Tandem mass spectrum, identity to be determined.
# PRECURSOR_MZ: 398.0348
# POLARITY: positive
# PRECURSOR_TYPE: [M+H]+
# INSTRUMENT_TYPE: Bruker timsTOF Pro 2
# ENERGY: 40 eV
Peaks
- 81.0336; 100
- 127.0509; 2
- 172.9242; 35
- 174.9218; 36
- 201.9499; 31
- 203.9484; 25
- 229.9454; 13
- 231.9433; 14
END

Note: [M+H]+ assumed; M = 398.0348 - 1.0073 = 397.0275 Da.
The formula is C15H16BrN3O5 (+0.5 ppm, RDBE 9).
Fragment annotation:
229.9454 C7H5BrNO3+, loss of C8H12N2O2
201.9499 C6H5BrNO2+, loss of C9H12N2O3
172.9242 C5H2BrO2+, loss of C10H15N3O3
81.0336 C5H5O+, loss of C10H12BrN3O4
This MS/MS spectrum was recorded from CC(NC(=O)CNC(=O)c1ccc(Br)o1)C(=O)NCc1ccco1, which has the formula C15H16BrN3O5.
